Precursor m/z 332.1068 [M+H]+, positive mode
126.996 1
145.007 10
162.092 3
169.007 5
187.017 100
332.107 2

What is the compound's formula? C16H17N3O3S
What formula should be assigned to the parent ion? C16H18N3O3S+
Top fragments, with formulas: 169.007 C6H5N2O2S+
Detected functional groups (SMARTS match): amide, methoxy, benzene ring, thiazole
Please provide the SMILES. COc1cccc2c1N(C(=O)c1csc(NC(C)=O)n1)CCC2
MS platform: Orbitrap ID-X
Energy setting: NCE 30%
